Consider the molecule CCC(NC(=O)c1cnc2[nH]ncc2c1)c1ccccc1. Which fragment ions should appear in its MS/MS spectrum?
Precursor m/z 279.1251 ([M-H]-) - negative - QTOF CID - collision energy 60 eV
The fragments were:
strong (>30%): 117.032
medium (5-30%): 89.027 118.040 [C6H4N3-]
weak (<5%): 91.030 248.072
Ion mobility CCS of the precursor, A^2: 180.3
